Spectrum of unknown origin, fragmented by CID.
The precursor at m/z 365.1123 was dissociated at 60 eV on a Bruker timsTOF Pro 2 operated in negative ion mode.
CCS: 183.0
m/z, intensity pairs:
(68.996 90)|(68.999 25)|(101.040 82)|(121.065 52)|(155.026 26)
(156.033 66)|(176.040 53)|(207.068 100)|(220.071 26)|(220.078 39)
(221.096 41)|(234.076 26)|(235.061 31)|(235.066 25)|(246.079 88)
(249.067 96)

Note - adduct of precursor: [M-H]-
Composition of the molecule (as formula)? C18H17F3N2O3
What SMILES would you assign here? COCc1ccc(C(=O)Nc2ccccc2C(=O)NCC(F)(F)F)cc1
